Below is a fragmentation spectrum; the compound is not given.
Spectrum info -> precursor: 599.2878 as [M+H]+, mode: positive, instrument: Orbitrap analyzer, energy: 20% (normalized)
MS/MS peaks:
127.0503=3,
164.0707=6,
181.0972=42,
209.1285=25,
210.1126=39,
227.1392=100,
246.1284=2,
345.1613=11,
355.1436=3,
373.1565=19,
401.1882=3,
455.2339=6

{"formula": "C31H39FN4O7", "smiles": "C1CNC(=O)C1CC(C=CC(=O)OCC)NC(=O)C(CC(=O)C(NC(=O)c1cc(C)on1)C(C)C)Cc1ccc(F)cc1", "name": "Rupintrivir"}
